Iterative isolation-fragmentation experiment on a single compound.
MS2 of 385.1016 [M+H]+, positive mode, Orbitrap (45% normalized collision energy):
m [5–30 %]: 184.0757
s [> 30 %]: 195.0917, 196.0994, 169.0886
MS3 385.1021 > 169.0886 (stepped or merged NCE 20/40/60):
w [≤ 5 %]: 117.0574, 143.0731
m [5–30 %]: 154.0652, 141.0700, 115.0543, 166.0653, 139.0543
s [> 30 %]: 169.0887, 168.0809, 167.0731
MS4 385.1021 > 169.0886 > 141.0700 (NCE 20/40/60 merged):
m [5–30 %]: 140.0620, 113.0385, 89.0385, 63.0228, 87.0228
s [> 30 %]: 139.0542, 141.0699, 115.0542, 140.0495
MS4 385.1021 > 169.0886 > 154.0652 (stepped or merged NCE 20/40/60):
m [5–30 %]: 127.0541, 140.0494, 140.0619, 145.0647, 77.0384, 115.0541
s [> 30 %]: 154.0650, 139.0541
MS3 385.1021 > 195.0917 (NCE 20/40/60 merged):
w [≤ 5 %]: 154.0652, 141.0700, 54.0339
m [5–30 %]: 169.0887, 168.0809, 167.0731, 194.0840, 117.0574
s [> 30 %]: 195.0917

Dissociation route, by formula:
C20H18FN2O3S+ -(C7H7FO3S)-> C13H11N2+
{"formula": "C20H17FN2O3S", "smiles": "COc1ccc(F)cc1S(=O)(=O)N1CCc2cc(-c3ccncc3)ccc21"}
